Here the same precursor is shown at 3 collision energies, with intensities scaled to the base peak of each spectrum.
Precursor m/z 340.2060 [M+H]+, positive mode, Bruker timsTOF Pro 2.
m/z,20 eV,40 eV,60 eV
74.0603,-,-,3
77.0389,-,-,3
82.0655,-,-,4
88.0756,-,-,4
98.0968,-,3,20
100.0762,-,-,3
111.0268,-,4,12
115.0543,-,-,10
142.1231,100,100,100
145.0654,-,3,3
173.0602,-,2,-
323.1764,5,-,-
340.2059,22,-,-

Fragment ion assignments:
142.1231 C8H16NO+, 111.0268 C6H7S+, 98.0968 C6H12N+
Anyone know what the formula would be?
C17H29N3O2S
What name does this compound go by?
2-({[1-(2-hydroxyethyl)piperidin-4-yl]methyl}(methyl)amino)-N-[1-(thiophen-2-yl)ethyl]acetamide
Best-matching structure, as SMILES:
CC(NC(=O)CN(C)CC1CCN(CCO)CC1)c1cccs1
